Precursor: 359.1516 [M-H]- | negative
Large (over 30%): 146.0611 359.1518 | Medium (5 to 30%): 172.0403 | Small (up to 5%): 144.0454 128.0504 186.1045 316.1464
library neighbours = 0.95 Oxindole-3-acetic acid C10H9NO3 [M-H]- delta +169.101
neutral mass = 360.1586
formula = C21H20N4O2
fragments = 172.0403 C10H6NO2-, 146.0611 C9H8NO-, 144.0454 C9H6NO-
smiles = Cc1cc(C)n(-c2cccc(NC(=O)C3CC(=O)Nc4ccccc43)c2)n1
name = N-[3-(3,5-dimethyl-1H-pyrazol-1-yl)phenyl]-2-oxo-1,2,3,4-tetrahydroquinoline-4-carboxamide
instrument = Bruker timsTOF Pro 2
collision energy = 20 eV
ccs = 195.2
